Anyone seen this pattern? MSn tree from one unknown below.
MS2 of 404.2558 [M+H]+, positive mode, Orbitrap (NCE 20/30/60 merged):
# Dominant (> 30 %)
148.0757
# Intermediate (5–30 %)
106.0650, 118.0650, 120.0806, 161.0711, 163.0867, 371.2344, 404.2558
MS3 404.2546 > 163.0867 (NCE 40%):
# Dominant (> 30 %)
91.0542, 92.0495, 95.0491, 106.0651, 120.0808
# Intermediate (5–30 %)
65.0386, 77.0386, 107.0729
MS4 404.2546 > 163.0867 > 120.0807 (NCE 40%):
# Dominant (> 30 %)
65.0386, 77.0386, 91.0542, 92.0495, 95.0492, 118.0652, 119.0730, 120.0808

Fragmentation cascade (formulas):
C22H34N3O4+ -(C13H23NO3)-> C9H11N2O+ -(CHNO)-> C8H10N+
Which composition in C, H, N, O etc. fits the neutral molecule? C22H33N3O4. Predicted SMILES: C1CCCCC1C(NCc1ccc(CCC(=O)NO)nc1)C(=O)OC1CCCC1. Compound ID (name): HDAC-IN-3.
